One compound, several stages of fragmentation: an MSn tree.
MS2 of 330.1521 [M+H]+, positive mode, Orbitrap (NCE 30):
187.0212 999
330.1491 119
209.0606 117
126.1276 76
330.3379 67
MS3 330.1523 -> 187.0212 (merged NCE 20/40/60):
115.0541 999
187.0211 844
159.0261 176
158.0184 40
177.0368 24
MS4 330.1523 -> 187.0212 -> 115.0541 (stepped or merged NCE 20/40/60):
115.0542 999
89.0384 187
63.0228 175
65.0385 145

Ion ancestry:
C19H24NO2S+ -(C8H17NO)-> C11H7OS+
1. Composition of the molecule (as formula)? C19H23NO2S
2. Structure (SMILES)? O=C(NCC(O)C1CCCCC1)c1ccc(-c2ccsc2)cc1
